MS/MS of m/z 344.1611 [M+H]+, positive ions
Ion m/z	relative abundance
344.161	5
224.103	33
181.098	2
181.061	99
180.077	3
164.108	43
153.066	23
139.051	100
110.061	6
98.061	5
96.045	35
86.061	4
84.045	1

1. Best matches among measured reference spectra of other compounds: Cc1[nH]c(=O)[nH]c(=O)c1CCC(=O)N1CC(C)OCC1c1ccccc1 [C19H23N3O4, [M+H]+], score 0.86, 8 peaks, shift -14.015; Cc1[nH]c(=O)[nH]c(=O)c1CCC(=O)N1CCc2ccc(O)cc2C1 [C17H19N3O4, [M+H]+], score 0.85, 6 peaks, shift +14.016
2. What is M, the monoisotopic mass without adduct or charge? 343.1532
3. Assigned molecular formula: C18H21N3O4
4. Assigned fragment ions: 224.103 C10H14N3O3+, 181.061 C8H9N2O3+, 164.108 C10H14NO+, 139.051 C6H7N2O2+, 96.045 C5H6NO+
5. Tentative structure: Cc1[nH]c(=O)[nH]c(=O)c1CCC(=O)N1CCOCC1c1ccccc1
6. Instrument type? Bruker timsTOF Pro 2
7. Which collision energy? stepped 20/40/60 eV
8. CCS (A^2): 183.2
